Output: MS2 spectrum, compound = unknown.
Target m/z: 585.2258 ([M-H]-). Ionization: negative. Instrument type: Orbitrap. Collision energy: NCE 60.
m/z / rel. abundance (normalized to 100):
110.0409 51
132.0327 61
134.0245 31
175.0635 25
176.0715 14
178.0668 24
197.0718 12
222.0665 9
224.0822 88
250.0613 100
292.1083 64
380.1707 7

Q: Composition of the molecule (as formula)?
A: C31H31FN6O5
Q: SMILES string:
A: C(=O)(NCCN1CCOCC1)c1cc2c(Oc3ccc(NC(=O)C4(C(=O)Nc5ccc(F)cc5)CC4)cc3)ccnc2[nH]1
Q: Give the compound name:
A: Tyrosine kinase inhibitor
